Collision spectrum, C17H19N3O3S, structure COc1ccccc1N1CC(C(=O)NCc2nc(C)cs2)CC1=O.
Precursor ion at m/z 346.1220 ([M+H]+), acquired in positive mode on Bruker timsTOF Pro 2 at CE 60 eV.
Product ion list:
72.0032 | 32
77.0386 | 65 C6H5+
79.0548 | 23 C6H7+
91.0548 | 34 C7H7+
93.0574 | 68 C6H7N+
106.0657 | 54 C7H8N+
108.0812 | 28 C7H10N+
112.0219 | 293 C5H6NS+
118.0656 | 25 C8H8N+
120.0450 | 1000 C7H6NO+
121.0524 | 748 C7H7NO+
130.0661 | 76 C9H8N+
136.0764 | 225 C8H10NO+
146.0606 | 35 C9H8NO+
147.0680 | 64 C9H9NO+
162.0919 | 22 C10H12NO+
